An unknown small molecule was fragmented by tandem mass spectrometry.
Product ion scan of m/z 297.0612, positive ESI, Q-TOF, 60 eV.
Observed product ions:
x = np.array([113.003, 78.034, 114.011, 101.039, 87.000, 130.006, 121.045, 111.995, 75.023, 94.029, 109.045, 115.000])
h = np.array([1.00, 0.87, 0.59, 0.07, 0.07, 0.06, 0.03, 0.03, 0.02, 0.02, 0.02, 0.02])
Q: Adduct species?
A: [M+H]+
Q: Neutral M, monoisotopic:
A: 296.0528
Q: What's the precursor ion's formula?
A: C14H12ClF2N2O+
Q: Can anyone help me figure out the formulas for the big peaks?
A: 114.011 C5H5ClN+, 101.039 C8H5+, 78.034 C5H4N+
Q: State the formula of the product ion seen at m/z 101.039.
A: C8H5+
Q: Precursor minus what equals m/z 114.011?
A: C9H7F2NO
Q: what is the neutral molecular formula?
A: C14H11ClF2N2O
Q: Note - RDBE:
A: 9
Q: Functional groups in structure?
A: amide; benzene ring; pyridine; aryl fluoride; aryl chloride
Q: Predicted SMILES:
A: O=C(NCCc1c(F)cccc1F)c1ccncc1Cl
